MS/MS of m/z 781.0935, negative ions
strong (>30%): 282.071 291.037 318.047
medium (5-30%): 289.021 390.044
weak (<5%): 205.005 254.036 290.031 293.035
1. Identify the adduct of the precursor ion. [2M-H]-
2. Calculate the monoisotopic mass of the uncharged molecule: 391.0506
3. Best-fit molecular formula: C16H14ClN5O3S
4. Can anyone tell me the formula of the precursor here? C32H27Cl2N10O6S2-
5. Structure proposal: O=C(O)Cn1cc(C=C(Cl)c2nc3sc4c(c3c(=O)[nH]2)CCCC4)nn1
6. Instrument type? Bruker timsTOF Pro 2
7. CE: 40 eV
8. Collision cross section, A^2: 262.6
